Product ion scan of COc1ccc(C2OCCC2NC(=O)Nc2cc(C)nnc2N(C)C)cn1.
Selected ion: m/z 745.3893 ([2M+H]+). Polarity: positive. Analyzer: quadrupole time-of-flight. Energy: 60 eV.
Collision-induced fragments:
m/z 138.090 [8] C8H12NO+ / 151.102 [7] / 153.114 [100] C7H13N4+
